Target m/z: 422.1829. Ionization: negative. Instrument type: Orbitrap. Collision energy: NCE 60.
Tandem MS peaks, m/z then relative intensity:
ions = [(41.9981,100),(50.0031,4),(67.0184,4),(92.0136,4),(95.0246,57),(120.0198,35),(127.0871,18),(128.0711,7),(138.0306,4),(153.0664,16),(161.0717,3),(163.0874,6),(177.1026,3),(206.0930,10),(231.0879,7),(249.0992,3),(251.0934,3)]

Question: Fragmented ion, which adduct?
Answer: [M-H]-
Question: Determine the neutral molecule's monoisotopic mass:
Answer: 423.1907
Question: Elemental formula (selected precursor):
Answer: C22H24N5O4-
Question: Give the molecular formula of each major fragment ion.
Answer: 153.0664 C7H9N2O2-, 127.0871 C6H11N2O-, 120.0198 C5H2N3O-, 95.0246 C4H3N2O-, 41.9981 CNO-
Question: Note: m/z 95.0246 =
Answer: C4H3N2O-
Question: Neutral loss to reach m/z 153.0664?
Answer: C15H15N3O2
Question: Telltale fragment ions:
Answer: 41.9981 = cyanate
Question: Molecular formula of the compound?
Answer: C22H25N5O4
Question: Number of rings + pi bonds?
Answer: 13
Question: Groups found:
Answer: amide; benzene ring; piperidine
Question: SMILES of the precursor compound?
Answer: CC(=O)N1CCC(NC(=O)C2CCCCN2C(=O)c2ccc(=O)[nH]n2)c2ccccc21
